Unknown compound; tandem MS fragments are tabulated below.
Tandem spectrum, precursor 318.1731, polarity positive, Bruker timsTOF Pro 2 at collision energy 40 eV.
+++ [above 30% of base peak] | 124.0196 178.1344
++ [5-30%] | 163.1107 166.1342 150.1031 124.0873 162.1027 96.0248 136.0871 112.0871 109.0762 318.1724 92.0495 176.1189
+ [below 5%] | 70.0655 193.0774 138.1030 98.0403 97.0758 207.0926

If [M+H]+ is correct, the neutral compound is 318.1731 - 1.0073 = 317.1658 Da.
Accurate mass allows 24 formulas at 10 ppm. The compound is C16H20FN5O (+2.0 ppm, 9 rings plus double bonds).
Product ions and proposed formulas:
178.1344 C10H16N3+, loss of C6H5FN2O
166.1342 C9H16N3+, loss of C7H5FN2O
162.1027 C9H12N3+, loss of C7H9FN2O
150.1031 C8H12N3+, loss of C8H9FN2O
124.0873 C6H10N3+, loss of C10H11FN2O
124.0196 C6H3FNO+, loss of C10H18N4
96.0248 C5H3FN+, loss of C11H18N4O
Explained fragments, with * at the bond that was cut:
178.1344 *CCCCC(*)c1n[nH]c(C(C)C)n1
166.1342 *CCCC(*)c1n[nH]c(C(C)C)n1
162.1027 *CCCC(*)c1n[nH]c(C(C)C)n1
150.1031 *CCC(*)c1n[nH]c(C(C)C)n1
Note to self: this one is CC(C)c1nc(C2CCCCN2C(=O)c2ccncc2F)n[nH]1, C16H20FN5O.
